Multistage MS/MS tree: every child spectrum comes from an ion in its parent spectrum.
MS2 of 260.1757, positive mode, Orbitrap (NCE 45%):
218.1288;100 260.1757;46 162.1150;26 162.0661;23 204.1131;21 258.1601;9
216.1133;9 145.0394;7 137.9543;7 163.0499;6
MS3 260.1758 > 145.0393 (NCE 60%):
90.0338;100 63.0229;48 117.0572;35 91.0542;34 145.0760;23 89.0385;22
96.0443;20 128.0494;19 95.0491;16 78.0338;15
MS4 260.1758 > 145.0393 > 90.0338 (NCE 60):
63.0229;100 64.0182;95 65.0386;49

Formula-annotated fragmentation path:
C15H22N3O+ -(C7H17N)-> C8H5N2O+ -(C2HNO)-> C6H4N+
{"adduct": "[M+H]+", "formula": "C15H21N3O", "smiles": "CC1CN(C(=O)c2ccnc(N3CCC(C)C3)c2)C1"}
